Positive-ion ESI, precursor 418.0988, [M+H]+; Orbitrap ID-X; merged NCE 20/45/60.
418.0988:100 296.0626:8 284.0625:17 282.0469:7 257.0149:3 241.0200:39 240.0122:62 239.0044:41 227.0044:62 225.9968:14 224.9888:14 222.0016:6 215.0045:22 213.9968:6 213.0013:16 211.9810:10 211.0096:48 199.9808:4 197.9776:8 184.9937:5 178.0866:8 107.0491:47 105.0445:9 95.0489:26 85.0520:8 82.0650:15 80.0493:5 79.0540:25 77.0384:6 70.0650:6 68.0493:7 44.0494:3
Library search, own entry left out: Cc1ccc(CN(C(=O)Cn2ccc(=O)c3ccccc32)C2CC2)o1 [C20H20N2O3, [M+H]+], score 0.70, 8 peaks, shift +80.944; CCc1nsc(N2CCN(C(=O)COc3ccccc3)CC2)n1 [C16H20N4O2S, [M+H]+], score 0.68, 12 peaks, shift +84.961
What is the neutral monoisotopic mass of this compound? 417.0914
Formula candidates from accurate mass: C20H20ClN3O3S (+0.3 ppm), C17H24Cl2F3NOS (+1.8 ppm), C14H21F2NO9S (+2.4 ppm), C12H24ClF3NO7P (-3.8 ppm); 115 CHNOPSFCl formulas within 5 ppm
Suggest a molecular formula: C20H20ClN3O3S
Which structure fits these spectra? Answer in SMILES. COc1ccc(Cl)c2sc(N3CCN(C(=O)COc4ccccc4)CC3)nc12
